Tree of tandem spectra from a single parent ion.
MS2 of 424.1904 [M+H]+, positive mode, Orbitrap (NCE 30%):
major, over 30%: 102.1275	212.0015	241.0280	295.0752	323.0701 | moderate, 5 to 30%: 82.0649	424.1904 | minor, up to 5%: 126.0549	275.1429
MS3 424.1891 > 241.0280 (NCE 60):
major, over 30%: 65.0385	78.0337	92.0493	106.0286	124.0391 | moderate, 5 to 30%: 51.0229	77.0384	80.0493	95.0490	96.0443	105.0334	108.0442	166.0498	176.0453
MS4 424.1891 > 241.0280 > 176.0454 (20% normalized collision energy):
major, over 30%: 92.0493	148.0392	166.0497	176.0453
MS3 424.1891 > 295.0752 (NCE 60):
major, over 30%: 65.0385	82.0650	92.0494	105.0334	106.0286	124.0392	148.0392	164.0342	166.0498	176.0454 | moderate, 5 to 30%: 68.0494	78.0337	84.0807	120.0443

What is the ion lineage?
C20H30N3O5S+ -(C11H21NO)-> C9H9N2O4S+
C20H30N3O5S+ -(C7H15NO)-> C13H15N2O4S+
1. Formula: C20H29N3O5S
2. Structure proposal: CCCN(CCC)C(=O)C1CCN(S(=O)(=O)c2ccc3c(c2)NC(=O)CO3)CC1
